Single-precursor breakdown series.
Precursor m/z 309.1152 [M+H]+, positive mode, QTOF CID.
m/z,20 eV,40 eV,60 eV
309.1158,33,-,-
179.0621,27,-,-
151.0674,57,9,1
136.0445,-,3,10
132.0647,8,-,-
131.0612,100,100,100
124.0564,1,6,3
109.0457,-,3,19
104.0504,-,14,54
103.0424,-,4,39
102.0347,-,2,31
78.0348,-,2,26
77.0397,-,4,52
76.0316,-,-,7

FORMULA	C17H13FN4O
SMILES	Cc1ccc(-c2noc(CNc3ccc(C#N)cc3)n2)cc1F
